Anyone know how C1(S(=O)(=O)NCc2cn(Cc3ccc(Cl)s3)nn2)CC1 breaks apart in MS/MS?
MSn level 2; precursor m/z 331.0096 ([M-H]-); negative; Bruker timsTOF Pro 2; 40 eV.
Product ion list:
mzs <- c(120.012, 134.008, 79.981, 173.039)
intensities <- c(100, 45, 25, 23)
label <- c("C3H6NO2S-", NA, "H2NO2S-", NA)
